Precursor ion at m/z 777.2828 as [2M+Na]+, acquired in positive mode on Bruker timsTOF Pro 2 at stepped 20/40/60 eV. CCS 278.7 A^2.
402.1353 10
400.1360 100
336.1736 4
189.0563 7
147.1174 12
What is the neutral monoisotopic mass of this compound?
377.1461
Which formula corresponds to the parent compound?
C20H24FNO3S
Deduced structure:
CC(C(=O)Nc1ccccc1F)S(=O)(=O)Cc1ccc(C(C)(C)C)cc1
Library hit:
2-[(4-tert-butylphenyl)methanesulfonyl]-N-(2-fluorophenyl)propanamide
